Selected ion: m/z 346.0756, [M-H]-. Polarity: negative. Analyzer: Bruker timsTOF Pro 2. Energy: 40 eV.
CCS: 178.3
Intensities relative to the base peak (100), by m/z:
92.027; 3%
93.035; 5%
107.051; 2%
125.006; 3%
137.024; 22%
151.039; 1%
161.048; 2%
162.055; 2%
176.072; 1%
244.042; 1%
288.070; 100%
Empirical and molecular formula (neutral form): C17H17NO5S
Annotation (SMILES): O=C(O)COc1cccc(C(=O)N2CCOC(c3ccsc3)C2)c1
